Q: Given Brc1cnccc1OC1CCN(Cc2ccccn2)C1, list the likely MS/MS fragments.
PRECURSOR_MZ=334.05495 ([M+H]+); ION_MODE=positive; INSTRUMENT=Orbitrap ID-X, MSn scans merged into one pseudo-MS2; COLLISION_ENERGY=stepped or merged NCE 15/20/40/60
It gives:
- over 30%: 161.10719 [C10H13N2+]
- 5 to 30%: 65.03847 [C5H5+]	68.04927 [C4H6N+]	82.06490 [C5H8N+]	92.04931 [C6H6N+]	93.05707 [C6H7N+]	110.05981	334.05520 [C15H17BrN3O+]
- up to 5%: 55.05416 [C4H7+]	69.05707 [C4H7N+]	80.04921 [C5H6N+]	83.07258 [C5H9N+]	94.06487 [C6H8N+]	106.06488 [C7H8N+]	144.08055 [C10H10N+]	255.01300 [C10H12BrN2O+]
